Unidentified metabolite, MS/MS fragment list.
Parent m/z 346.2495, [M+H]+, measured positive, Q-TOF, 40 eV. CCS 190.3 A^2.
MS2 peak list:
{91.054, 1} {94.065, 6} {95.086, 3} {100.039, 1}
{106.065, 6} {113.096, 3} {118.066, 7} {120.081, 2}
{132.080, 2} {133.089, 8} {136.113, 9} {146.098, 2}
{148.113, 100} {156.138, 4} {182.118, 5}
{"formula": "C20H31N3O2", "smiles": "CCCNc1ccc(CNC(=O)N2CCOC3(CCCCC3)C2)cc1", "name": "N-{[4-(propylamino)phenyl]methyl}-1-oxa-4-azaspiro[5.5]undecane-4-carboxamide"}
